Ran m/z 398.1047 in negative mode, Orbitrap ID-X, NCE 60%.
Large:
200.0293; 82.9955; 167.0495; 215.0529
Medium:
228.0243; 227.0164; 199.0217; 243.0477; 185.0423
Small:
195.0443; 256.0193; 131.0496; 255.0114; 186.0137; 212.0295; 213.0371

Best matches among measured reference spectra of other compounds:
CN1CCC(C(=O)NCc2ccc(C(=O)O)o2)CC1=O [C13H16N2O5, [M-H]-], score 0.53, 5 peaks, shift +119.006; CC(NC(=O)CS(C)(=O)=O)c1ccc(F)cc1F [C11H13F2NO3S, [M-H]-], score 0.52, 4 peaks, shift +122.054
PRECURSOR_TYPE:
[M-H]-
Provide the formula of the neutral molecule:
C21H21NO5S
Q: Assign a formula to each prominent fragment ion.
228.0243 C13H8O2S-, 215.0529 C13H11OS-, 82.9955 C4H3S-
Translate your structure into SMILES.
COc1cccc(C2C(C(=O)c3cccs3)=C(O)C(=O)N2CC2CCCO2)c1
